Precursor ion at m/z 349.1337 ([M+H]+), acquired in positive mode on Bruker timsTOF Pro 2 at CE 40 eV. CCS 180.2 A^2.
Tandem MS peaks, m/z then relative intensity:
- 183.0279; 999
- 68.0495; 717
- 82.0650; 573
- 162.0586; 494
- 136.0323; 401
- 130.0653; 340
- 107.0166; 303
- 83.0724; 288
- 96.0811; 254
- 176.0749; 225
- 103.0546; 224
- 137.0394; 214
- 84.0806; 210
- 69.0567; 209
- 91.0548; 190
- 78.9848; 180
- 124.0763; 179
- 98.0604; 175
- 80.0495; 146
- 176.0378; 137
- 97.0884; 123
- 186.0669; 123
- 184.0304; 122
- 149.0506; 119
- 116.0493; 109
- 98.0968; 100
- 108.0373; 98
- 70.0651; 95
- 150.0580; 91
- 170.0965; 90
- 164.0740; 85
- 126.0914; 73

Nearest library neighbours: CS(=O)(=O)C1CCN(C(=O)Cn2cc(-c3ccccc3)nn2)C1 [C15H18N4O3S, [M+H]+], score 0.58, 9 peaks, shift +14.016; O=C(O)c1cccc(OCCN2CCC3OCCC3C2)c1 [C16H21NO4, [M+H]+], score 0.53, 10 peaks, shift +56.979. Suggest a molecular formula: C16H20N4O3S. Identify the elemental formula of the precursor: C16H21N4O3S+. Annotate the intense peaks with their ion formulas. 162.0586 C6H12NO2S+, 82.0650 C5H8N+, 68.0495 C4H6N+. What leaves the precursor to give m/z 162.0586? C10H9N3O. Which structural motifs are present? amide, sulfone, benzene ring. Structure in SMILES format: CS(=O)(=O)CCN(C(=O)Cn1cc(-c2ccccc2)nn1)C1CC1.
